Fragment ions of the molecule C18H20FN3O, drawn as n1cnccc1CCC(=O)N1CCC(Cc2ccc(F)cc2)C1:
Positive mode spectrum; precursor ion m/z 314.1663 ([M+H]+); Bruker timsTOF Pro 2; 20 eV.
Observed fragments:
-----
• 314.1668|8 (C18H21FN3O+)
• 180.1192|15 (C11H15FN+)
• 135.0560|100 (C7H7N2O+)
• 107.0609|8 (C6H7N2+)
-----
Ion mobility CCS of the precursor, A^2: 174.8
